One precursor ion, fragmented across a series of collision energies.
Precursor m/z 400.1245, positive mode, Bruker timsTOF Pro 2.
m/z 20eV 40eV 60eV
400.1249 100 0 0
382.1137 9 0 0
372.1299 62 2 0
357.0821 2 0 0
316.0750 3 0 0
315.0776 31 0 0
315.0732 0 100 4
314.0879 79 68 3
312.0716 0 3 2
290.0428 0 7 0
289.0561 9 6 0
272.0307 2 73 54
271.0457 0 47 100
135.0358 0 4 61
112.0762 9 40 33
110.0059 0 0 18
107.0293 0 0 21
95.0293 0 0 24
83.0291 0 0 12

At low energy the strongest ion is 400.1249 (C19H19FN5O2S+), but at high energy 271.0457 (C13H8FN4S+) outgrows it.
Adduct: [M+H]+
Which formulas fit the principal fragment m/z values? 372.1299 C18H19FN5OS+, 315.0732 C15H12FN4OS+, 314.0879 C15H13FN5S+, 272.0307 C13H7FN3OS+, 271.0457 C13H8FN4S+, 112.0762 C6H10NO+, 95.0293 C6H4F+
What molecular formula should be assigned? C19H18FN5O2S
SMILES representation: CC1(C)C(=O)NCCN1C(=O)c1nc(-c2cccs2)n(-c2ccc(F)cc2)n1
